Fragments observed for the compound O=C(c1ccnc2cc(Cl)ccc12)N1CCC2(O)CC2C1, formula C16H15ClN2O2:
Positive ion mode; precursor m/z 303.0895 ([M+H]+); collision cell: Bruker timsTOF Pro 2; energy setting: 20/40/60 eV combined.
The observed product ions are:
128.050 11
162.011 2
163.019 100
177.035 6
190.042 2
191.014 5
191.038 2
207.032 3
219.033 43
303.090 77
CCS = 170.9
